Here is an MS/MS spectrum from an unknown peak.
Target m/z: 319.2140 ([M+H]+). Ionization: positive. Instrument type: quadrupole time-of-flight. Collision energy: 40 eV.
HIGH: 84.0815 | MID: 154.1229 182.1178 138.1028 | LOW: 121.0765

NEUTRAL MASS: 318.2056
FORMULA: C17H26N4O2
RDBE: 7
NAME: 1-butanoyl-N-[6-(dimethylamino)pyridin-2-yl]piperidine-2-carboxamide
SMILES: CCCC(=O)N1CCCCC1C(=O)Nc1cccc(N(C)C)n1
